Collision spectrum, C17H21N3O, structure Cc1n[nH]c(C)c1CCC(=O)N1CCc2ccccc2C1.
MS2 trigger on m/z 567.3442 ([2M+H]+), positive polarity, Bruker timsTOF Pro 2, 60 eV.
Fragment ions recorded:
abundant (over 30%): 109.0771 [C6H9N2+], 134.0972 [C9H12N+], 284.1775 [C17H22N3O+] | less abundant (5 to 30%): 151.0874 [C8H11N2O+] | low abundance (up to 5%): 117.0697 [C9H9+], 176.1086 [C11H14NO+]
Ion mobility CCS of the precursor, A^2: 235.9
